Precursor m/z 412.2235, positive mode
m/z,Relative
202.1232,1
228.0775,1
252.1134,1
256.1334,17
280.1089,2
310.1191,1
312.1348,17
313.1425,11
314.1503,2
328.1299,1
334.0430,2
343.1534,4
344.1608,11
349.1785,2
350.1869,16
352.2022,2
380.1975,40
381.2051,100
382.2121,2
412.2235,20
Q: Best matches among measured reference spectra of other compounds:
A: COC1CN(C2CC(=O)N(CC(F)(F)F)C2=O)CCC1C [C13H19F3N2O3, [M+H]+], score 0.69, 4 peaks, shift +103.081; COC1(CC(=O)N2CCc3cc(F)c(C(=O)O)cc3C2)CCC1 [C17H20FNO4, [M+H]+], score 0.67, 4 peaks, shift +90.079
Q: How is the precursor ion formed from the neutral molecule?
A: [M+H]+
Q: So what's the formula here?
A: C23H29N3O4
Q: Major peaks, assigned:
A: 381.2051 C22H27N3O3+, 380.1975 C22H26N3O3+, 350.1869 C21H24N3O2+, 312.1348 C17H18N3O3+, 256.1334 C16H18NO2+
Q: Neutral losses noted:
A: CH4O (methanol) to 380.1975
Q: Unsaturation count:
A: 11
Q: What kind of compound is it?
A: Organoheterocyclic compounds > Indoles and derivatives > Pyridoindoles
Q: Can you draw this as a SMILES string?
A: C=CC(C)(C)C12C=C(OC)C(=O)N3C(C(C)C)C(=O)NC31N(OC)c1ccccc12
Q: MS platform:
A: Orbitrap ID-X
Q: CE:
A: NCE 15%
